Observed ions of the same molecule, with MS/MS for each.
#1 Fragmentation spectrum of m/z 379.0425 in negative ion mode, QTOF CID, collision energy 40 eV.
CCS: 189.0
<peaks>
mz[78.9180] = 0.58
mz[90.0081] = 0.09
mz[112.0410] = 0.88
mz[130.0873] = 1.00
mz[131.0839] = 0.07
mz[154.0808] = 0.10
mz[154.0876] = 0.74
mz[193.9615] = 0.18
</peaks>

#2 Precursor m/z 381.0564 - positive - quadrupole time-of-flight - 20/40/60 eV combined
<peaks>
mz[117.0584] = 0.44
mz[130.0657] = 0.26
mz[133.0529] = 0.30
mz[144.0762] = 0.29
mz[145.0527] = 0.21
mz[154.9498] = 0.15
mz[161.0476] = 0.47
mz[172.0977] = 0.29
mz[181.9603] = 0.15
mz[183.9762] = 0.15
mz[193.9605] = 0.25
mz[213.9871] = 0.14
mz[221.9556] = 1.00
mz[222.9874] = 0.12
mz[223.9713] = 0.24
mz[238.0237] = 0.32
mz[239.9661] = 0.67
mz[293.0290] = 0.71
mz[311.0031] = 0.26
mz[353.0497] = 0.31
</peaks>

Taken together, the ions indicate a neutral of 380.0498 from 379.0425 as [M-H]-, 380.0491 from 381.0564 as [M+H]+.
{"formula": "C15H17BrN4O3", "fragments": "from the [M+H]+ precursor, 161.0476 C7H5N4O+, 154.9498 C6H4Br+, 145.0527 C7H5N4+, 133.0529 C6H5N4+", "name": "3-{1-[1-(2-bromophenyl)-1H-1,2,3-triazol-4-yl]-N-(propan-2-yl)formamido}propanoic acid", "smiles": "c1cccc(-n2cc(C(=O)N(CCC(=O)O)C(C)C)nn2)c1Br"}
